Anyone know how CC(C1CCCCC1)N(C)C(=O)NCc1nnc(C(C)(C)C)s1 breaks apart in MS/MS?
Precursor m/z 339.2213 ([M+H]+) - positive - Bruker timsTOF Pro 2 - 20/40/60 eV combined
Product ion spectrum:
over 30%:
111.1172 / 142.1597 / 198.0700 / 339.2222
5 to 30%:
93.0702 / 127.0580 / 143.0645 / 172.0911
Collision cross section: 191.0
